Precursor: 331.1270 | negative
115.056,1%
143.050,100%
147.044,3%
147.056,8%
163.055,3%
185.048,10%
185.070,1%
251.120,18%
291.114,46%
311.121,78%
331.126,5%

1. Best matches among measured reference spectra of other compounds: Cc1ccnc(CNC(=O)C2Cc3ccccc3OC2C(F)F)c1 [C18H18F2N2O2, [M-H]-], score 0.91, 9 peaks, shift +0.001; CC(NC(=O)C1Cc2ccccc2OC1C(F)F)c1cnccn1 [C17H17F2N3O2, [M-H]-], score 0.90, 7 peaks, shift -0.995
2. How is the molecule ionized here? [M-H]-
3. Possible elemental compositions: C13H24N4O2S2 (+0.6 ppm), C12H26ClFN2O3S (+1.8 ppm), C18H18F2N2O2 (+1.9 ppm), C16H23F2O3P (-3.0 ppm); 61 CHNOPSFCl formulas within 10 ppm
4. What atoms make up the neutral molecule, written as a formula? C18H18F2N2O2
5. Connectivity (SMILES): CC(NC(=O)C1Cc2ccccc2OC1C(F)F)c1cccnc1
6. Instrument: Bruker timsTOF Pro 2
7. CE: 20 eV
8. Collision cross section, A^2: 177.1
